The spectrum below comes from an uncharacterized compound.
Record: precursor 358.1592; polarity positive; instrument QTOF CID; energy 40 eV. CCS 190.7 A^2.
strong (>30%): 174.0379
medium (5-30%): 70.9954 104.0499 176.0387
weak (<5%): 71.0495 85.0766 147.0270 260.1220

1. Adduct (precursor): [M+H]+
2. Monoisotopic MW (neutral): 357.1511
3. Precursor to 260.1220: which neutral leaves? C5H6O2
4. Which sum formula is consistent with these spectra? C19H23N3O2S
5. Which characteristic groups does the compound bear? amide, tertiary amine, benzene ring, piperazine, thiazole
6. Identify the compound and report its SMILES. O=C(C1CCCO1)N1CCN(Cc2csc(-c3ccccc3)n2)CC1
